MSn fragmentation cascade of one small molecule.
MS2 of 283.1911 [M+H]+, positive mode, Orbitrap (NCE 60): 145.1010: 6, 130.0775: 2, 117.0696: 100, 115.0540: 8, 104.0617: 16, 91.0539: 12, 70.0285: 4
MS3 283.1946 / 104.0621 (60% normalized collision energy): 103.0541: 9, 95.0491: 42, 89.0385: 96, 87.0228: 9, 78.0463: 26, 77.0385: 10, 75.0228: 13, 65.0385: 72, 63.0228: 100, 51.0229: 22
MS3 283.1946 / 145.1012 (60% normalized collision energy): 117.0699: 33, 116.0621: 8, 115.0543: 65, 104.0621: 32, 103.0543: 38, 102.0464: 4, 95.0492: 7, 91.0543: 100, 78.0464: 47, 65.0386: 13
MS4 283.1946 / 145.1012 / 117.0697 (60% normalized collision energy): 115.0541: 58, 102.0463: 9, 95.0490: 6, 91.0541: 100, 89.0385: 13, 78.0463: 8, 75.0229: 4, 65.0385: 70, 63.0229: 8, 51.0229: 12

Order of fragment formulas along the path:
C17H23N4+, minus C9H15N4 gives C8H8+
C17H23N4+, minus C6H10N4 gives C11H13+, minus C2H4 gives C9H9+
Formula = C17H22N4
Smiles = c1nc2n(n1)CC(NCc1ccc(C3CCC3)cc1)CC2
